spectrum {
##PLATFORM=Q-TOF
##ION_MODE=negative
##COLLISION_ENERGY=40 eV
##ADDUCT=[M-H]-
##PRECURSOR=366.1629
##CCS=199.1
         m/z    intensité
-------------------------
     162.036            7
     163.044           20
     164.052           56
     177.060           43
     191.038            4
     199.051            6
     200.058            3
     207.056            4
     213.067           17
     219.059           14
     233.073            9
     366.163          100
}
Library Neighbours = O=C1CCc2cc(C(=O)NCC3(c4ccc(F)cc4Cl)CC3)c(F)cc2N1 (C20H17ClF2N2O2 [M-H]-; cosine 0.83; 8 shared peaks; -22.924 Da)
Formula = C21H22FN3O2
Smiles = CC1Cc2ccccc2N1CCNC(=O)c1cc2c(cc1F)NC(=O)CC2
